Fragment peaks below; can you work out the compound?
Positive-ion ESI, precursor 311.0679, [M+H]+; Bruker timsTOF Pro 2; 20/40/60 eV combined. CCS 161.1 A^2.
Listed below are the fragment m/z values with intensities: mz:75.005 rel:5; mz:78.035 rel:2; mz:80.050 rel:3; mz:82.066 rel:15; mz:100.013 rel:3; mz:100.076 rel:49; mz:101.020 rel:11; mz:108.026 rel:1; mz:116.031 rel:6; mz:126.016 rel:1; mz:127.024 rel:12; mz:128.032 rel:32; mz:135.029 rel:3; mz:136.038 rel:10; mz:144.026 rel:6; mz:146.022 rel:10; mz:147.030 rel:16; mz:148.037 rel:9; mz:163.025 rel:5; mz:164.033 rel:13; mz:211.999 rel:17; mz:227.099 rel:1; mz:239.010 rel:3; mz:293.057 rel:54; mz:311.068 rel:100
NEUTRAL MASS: 310.0599
PRECURSOR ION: C11H14F3N2O3S+
FRAGMENTS: 293.057 C11H12F3N2O2S+; 211.999 C6H5F3NO2S+; 148.037 C6H5F3N+; 146.022 C6H3F3N+; 100.076 C5H10NO+; 82.066 C5H8N+
NEUTRAL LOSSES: H2O (water) to 293.057
FORMULA: C11H13F3N2O3S
RDBE: 5
GROUPS: alcohol; sulfonamide; pyridine; piperidine; trifluoromethyl
SMILES: O=S(=O)(c1ccc(C(F)(F)F)nc1)N1CCCC(O)C1
